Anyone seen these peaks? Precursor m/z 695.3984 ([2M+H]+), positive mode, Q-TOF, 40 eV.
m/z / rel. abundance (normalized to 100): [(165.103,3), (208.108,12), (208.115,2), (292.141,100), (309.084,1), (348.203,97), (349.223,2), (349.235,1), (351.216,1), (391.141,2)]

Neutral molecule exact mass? 347.1957. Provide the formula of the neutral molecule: C17H25N5O3. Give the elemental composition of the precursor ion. C34H51N10O6+. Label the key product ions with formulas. 348.203 C17H26N5O3+; 292.141 C13H18N5O3+; 208.108 C10H14N3O2+. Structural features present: amide; methoxy; pyrrolidine; pyrazole. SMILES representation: COC1CC(c2nc(C)no2)N(C(=O)c2cc(C)n(C(C)(C)C)n2)C1.
